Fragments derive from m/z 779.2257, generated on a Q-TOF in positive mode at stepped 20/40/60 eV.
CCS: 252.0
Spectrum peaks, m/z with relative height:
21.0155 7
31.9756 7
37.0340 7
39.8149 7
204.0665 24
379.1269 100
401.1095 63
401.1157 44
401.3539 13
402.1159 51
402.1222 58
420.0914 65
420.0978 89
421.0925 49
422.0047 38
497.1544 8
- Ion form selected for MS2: [2M+Na]+
- Exact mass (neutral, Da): 378.1191
- Elemental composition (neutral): C19H17F3N2O3
- Identify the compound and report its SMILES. O=C(CCN1C(=O)COc2ccccc21)N(CC(F)F)c1ccc(F)cc1
